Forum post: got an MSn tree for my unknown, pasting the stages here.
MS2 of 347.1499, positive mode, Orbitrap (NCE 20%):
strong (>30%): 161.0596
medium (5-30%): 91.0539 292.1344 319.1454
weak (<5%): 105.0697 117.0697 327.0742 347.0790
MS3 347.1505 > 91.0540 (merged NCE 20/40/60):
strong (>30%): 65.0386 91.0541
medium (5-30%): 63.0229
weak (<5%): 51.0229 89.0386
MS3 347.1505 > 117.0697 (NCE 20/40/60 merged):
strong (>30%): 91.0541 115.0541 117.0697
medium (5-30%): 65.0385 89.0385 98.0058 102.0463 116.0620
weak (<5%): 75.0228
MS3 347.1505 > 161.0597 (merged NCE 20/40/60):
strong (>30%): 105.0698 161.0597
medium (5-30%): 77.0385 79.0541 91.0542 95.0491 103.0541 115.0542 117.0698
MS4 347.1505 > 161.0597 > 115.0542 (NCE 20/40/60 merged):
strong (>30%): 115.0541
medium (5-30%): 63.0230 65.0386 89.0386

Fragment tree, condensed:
C20H19N4O2+ -(C13H12N4O2)-> C7H7+
C20H19N4O2+ -(C11H10N4O2)-> C9H9+
C20H19N4O2+ -(C10H10N4)-> C10H9O2+ -(CH2O2)-> C9H7+
1. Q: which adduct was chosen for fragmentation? [M+H]+
2. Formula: C20H18N4O2
3. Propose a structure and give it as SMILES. Cc1ccc2c(Cn3nnnc3CCc3ccccc3)cc(=O)oc2c1
